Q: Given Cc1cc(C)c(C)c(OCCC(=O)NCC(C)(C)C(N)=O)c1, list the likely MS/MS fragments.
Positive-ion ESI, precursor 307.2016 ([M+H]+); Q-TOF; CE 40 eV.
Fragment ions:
191.1072 / 43 <C12H15O2+>; 149.0966 / 100 <C10H13O+>; 137.0961 / 20 <C9H13O+>; 126.0917 / 27 <C7H12NO+>; 119.0859 / 43 <C9H11+>; 98.0604 / 10 <C5H8NO+>; 72.0809 / 16 <C4H10N+>; 70.0653 / 6 <C4H8N+>
Collision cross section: 179.8
